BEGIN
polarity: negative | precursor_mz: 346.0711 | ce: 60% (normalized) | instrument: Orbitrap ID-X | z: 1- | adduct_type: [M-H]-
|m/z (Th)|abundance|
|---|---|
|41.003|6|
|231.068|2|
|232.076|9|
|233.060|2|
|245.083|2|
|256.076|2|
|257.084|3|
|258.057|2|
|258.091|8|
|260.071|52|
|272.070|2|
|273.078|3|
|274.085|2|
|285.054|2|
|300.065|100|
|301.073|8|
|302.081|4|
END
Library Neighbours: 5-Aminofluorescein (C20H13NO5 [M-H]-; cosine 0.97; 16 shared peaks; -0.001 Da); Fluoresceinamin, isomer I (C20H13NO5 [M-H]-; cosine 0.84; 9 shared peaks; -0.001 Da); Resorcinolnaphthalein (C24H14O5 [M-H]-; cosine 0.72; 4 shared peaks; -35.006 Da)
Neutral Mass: 347.0794
Candidate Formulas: C13H15F6NOS (+1.5 ppm), C13H10FN7O4 (+1.6 ppm), C18H15F2NO2S (-2.2 ppm), C20H13NO5 (-2.9 ppm), C9H14F4N5O3P (+3.9 ppm); 49 CHNOPSFCl formulas within 5 ppm
Formula: C20H13NO5
Fragments: 302.081 C19H12NO3-, 301.073 C19H11NO3-, 300.065 C19H10NO3-, 258.091 C18H12NO-, 41.003 C2HO-
Class: 1-benzopyrans
Smiles: Nc1ccc2c(c1)C1(OC2=O)c2ccc(O)cc2Oc2cc(O)ccc21
Name: 6-Aminofluorescein
